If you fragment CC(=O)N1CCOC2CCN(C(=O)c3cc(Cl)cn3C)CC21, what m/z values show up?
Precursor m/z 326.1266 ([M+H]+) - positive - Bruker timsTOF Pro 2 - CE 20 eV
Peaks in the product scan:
{142.0058|691;169.0973|89;211.1084|1000;284.1176|51;326.1271|245}
